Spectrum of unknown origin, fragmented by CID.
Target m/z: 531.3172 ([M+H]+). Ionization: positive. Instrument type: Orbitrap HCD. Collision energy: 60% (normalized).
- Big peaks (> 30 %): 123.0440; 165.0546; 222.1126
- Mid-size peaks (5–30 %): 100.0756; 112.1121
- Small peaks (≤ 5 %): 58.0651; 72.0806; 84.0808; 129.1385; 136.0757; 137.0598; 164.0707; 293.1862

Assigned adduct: [M+H]+. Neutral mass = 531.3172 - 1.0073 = 530.3099 Da.
Searched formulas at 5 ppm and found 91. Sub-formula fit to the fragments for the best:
C23H43ClN8O4 +0.6 ppm, 100%
C28H42N4O6 -1.0 ppm, 100%
C22H43N8O5P +1.0 ppm, 100%
Candidate C28H42N4O6 preferred (-1.0 ppm, RDBE 10); candidates such as C23H43ClN8O4 achieve the same coverage only with more heteroatom kinds.
Sub-formulas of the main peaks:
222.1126 C12H16NO3+, loss of C16H27N3O3
165.0546 C9H9O3+, loss of C19H34N4O3
123.0440 C7H7O2+, loss of C21H36N4O4
112.1121 C7H14N+, loss of C21H29N3O6
100.0756 C5H10NO+, loss of C23H33N3O5
58.0651 C3H8N+, loss of C25H35N3O6
Identified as Kukoamine A (C28H42N4O6); SMILES: O=C(CCc1ccc(O)c(O)c1)NCCCNCCCCNCCCNC(=O)CCc1ccc(O)c(O)c1
Which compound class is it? Phenols
